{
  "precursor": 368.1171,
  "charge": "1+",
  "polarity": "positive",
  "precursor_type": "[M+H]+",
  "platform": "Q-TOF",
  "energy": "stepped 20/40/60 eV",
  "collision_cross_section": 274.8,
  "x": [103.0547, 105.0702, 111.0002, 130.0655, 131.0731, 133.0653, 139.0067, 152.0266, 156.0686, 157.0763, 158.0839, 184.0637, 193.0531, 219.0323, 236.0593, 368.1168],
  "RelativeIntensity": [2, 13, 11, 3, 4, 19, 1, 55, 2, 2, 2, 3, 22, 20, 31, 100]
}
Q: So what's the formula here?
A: C20H18ClN3O2
Q: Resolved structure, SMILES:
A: N(C(=O)c1cnn(-c2ccccc2Cl)c1C)C1CCOc2ccccc21
